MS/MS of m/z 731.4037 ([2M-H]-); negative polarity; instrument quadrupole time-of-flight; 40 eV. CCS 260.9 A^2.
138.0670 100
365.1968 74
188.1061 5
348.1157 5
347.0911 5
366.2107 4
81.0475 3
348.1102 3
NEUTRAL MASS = 366.2056
FORMULA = C21H26N4O2
FRAGMENTS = 365.1968 C21H25N4O2-; 138.0670 C6H8N3O-
SMILES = Cc1cc(C(=O)N(C)C2CN(C(=O)CC3CC3Cc3ccccc3)C2)[nH]n1
NAME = rac-N-(1-{2-[(1R,2R)-2-benzylcyclopropyl]acetyl}azetidin-3-yl)-N,3-dimethyl-1H-pyrazole-5-carboxamide
